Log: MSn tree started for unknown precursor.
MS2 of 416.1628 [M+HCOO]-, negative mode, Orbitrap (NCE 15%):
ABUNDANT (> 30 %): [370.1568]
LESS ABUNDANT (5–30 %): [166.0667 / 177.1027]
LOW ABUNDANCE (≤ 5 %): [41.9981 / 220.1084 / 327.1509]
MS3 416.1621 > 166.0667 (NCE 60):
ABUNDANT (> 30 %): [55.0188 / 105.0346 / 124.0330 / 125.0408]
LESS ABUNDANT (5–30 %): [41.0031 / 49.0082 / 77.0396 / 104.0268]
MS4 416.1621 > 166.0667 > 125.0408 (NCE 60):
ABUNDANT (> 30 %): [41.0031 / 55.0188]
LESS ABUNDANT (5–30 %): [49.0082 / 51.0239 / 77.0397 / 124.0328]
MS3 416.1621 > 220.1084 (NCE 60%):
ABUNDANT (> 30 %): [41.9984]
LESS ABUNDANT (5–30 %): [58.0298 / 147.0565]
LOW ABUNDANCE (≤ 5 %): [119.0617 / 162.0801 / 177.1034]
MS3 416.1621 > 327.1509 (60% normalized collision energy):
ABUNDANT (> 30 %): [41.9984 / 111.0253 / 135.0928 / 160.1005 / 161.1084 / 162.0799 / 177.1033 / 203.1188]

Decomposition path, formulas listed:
C21H23FN3O5- -(C10H9FO3)-> C11H14N3O2-
C21H23FN3O5- -(C2H3NO3)-> C19H20FN2O2-
{"formula": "C20H22FN3O3", "smiles": "CC(=O)Nc1c(C)cc(NC(=O)NC2COc3ccc(F)cc3C2)cc1C"}
